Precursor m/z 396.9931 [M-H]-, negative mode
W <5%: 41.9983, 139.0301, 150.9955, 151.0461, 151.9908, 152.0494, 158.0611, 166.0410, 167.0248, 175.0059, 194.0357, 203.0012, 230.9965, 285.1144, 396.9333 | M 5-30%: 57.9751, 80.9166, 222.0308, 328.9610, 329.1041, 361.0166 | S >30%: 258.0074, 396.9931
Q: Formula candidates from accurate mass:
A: C15H12Cl2N4O3S (-0.9 ppm), C12H13F6O2PS2 (+1.3 ppm), C20H11ClO5S (-3.0 ppm), C12H18Cl2F2O4S2 (+3.0 ppm), C14H14F3O4PS2 (-4.9 ppm); 122 CHNOPSFCl formulas within 5 ppm
Q: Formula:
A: C15H12Cl2N4O3S
Q: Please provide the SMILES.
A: COCc1nnc(NC(=O)c2c(-c3c(Cl)cccc3Cl)noc2C)s1
Q: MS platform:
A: Orbitrap ID-X, MSn scans merged into one pseudo-MS2
Q: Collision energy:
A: stepped or merged NCE 20/30/40/60
